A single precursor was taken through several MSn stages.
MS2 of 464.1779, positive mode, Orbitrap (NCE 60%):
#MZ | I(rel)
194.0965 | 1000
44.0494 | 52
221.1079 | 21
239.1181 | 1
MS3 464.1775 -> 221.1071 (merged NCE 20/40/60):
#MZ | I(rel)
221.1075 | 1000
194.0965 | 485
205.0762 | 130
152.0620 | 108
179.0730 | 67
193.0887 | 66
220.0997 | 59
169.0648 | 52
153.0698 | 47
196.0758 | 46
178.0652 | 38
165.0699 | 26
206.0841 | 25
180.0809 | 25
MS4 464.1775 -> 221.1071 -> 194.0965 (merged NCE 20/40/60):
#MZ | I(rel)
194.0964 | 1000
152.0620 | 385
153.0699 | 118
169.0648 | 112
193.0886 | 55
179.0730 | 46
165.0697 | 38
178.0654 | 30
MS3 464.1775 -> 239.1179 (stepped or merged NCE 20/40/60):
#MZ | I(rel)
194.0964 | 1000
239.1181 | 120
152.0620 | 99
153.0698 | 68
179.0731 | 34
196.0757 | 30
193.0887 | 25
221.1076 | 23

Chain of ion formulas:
C26H24F2N3O3+ -(C11H11F2NO3)-> C15H13N2+ -(CHN)-> C14H12N+
C26H24F2N3O3+ -(C11H9F2NO2)-> C15H15N2O+
1. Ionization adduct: [M+H]+
2. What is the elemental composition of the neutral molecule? C26H23F2N3O3
3. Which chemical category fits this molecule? Organic acids and derivatives > Carboxylic acids and derivatives > Amino acids, peptides, and analogues
4. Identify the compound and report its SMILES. CC(NC(=O)Cc1cc(F)cc(F)c1)C(=O)NC1C(=O)N(C)c2ccccc2-c2ccccc21
